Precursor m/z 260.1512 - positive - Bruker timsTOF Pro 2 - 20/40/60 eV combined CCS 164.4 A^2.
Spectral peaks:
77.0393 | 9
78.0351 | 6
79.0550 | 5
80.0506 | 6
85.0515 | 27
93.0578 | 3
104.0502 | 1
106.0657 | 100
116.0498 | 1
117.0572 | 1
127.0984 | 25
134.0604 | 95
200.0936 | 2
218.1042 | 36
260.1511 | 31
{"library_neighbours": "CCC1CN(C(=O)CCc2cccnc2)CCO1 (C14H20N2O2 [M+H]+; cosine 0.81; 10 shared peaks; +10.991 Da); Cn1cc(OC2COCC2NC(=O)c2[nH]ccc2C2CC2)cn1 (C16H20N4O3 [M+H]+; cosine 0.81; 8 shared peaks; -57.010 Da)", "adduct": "[M+H]+", "candidate_formulas": "C13H17N5O (+2.4 ppm), C7H19F2N5O3 (-6.5 ppm), C8H17F4N5 (+7.4 ppm); 8 CHNOPSFCl formulas within 10 ppm", "formula": "C13H17N5O", "precursor_ion": "C13H18N5O+", "neutral_losses": "C3H6 (propene) to 218.1042", "smiles": "CC(C)n1ncnc1NC(=O)CCc1ccncc1"}
